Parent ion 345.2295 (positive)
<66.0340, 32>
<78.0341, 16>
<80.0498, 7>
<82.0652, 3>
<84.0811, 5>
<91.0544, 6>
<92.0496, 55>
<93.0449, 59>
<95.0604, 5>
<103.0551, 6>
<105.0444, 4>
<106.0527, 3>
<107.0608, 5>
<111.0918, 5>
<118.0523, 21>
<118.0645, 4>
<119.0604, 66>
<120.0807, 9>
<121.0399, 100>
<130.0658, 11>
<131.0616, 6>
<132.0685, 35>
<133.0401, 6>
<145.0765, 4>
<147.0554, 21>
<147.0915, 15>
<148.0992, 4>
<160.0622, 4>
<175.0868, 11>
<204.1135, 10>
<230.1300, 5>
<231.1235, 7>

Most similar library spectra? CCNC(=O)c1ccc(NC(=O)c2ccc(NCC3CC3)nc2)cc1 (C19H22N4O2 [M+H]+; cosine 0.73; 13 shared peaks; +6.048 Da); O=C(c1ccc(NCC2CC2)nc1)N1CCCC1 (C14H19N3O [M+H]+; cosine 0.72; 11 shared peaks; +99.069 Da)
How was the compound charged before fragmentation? [M+H]+
What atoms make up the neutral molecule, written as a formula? C19H28N4O2
Fragment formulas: 121.0399 C6H5N2O+; 119.0604 C7H7N2+; 93.0449 C5H5N2+
Elucidated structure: CC(C)NC(=O)C1CCCN(C(=O)c2ccnc(NC3CCC3)c2)C1
MS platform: Bruker timsTOF Pro 2
CE: 60 eV
Collision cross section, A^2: 190.6
